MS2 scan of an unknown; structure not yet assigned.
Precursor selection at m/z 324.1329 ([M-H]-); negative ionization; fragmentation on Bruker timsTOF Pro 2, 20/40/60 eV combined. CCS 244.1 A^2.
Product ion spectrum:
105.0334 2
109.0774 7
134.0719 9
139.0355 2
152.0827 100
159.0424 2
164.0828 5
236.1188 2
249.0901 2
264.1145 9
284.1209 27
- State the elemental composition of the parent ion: C16H17F3N3O-
- Peak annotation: 284.1209 C16H15FN3O-; 264.1145 C16H14N3O-; 152.0827 C7H10N3O-; 134.0719 C7H8N3-; 109.0774 C6H9N2-
- Neutral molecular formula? C16H18F3N3O
- What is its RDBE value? 8
- SMILES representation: CCCc1cc(C(=O)NCC(c2ccccc2)C(F)(F)F)[nH]n1
- Name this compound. 3-propyl-N-(3,3,3-trifluoro-2-phenylpropyl)-1H-pyrazole-5-carboxamide
